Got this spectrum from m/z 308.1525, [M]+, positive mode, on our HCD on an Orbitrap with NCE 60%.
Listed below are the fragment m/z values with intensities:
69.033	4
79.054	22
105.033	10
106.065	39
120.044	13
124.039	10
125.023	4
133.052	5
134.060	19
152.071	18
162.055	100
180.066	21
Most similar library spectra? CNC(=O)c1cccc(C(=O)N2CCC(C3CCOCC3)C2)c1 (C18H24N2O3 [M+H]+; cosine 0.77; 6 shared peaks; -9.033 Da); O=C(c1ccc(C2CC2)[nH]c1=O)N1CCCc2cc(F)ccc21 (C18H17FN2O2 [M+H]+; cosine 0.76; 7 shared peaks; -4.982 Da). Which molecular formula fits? C19H20N2O2. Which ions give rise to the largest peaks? 162.055 C9H8NO2+, 134.060 C8H8NO+, 120.044 C7H6NO+, 106.065 C7H8N+, 79.054 C6H7+. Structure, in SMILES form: O=C(c1cccc2c1OCCN2)N1CCC(c2ccccc2)C1. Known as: 8-(3-phenylpyrrolidine-1-carbonyl)-3,4-dihydro-2H-1,4-benzoxazine.
